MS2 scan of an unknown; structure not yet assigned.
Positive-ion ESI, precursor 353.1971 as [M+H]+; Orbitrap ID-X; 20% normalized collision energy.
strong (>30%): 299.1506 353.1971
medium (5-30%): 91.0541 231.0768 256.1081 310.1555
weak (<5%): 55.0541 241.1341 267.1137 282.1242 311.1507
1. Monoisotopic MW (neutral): 352.1899
2. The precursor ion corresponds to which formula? C20H25N4O2+
3. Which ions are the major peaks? 310.1555 C18H20N3O2+, 299.1506 C16H19N4O2+, 256.1081 C14H14N3O2+, 91.0541 C7H7+, 55.0541 C4H7+
4. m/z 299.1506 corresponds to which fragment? C16H19N4O2+
5. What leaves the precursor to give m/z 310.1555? C2H5N
6. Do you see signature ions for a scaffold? 91.0541 = benzyl/tropylium
7. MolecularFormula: C20H24N4O2
8. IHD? 11
9. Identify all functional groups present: amide; tertiary amine; benzene ring; piperazine
10. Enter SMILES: O=C(c1cnc(OCc2ccccc2)cn1)N1CCN(CC2CC2)CC1
